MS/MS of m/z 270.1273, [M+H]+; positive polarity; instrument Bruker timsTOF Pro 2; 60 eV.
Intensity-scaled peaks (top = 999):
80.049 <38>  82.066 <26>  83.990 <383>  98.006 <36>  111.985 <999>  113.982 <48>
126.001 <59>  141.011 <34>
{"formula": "C12H19N3O2S", "groups": "amide, primary amine, piperidine, thiazole", "smiles": "CCOC1CCCN(C(=O)c2csc(CN)n2)C1"}
